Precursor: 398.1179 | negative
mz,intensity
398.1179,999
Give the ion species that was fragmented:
[M-H]-
Neutral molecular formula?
C20H21N3O4S
What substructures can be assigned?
methoxy; aniline nitrogen; sulfonamide; benzene ring
Assigned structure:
COc1cc(C)c(S(=O)(=O)Nc2cccc(-c3ccc(=O)n(C)n3)c2)cc1C
Which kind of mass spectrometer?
Orbitrap ID-X
Energy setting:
NCE 20%
